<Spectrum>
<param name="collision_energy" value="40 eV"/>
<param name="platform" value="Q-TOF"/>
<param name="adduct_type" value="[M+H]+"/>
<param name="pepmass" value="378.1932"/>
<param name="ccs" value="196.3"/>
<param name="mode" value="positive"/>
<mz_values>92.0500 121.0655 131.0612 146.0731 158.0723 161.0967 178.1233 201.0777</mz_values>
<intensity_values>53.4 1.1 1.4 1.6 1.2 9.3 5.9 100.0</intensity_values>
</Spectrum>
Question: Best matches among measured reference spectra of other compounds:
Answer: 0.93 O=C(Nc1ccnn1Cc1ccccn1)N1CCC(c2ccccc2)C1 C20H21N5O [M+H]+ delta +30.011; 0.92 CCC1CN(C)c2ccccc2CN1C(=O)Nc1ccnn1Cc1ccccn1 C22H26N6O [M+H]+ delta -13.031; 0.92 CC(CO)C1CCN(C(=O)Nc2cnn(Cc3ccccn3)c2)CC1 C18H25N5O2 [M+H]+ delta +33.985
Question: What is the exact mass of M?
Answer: 377.1852
Question: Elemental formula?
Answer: C21H23N5O2
Question: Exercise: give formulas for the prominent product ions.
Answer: 201.0777 C10H9N4O+; 178.1233 C11H16NO+; 161.0967 C11H13O+; 92.0500 C6H6N+
Question: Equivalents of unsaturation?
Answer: 13
Question: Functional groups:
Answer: methoxy, urea, benzene ring, pyridine, pyrrolidine, pyrazole
Question: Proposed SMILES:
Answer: COc1ccc(C2CCN(C(=O)Nc3ccnn3Cc3ccccn3)C2)cc1
